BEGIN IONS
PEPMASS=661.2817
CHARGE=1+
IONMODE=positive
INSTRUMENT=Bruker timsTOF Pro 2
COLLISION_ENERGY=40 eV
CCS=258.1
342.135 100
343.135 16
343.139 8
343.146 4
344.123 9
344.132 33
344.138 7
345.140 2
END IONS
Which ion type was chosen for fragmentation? [2M+Na]+. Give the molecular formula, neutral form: C17H22ClN3O. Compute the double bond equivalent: 8.
